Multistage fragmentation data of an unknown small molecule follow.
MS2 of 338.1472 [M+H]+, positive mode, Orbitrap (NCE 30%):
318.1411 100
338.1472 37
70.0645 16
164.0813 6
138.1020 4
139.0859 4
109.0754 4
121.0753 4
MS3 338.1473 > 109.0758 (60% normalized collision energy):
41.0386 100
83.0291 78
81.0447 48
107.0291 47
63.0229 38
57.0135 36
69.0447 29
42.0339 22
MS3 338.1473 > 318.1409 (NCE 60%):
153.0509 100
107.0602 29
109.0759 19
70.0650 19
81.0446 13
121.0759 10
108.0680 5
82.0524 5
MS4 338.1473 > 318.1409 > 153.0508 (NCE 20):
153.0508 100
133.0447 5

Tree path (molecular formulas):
C17H19F3N3O+ -(C11H10F3NO)-> C6H9N2+
C17H19F3N3O+ -(FH)-> C17H18F2N3O+ -(C8H11N3O)-> C9H7F2+
Formula: C17H18F3N3O
Smiles: O=C(CCc1ccc(C(F)(F)F)cc1)N1CC(Cn2ccnc2)C1
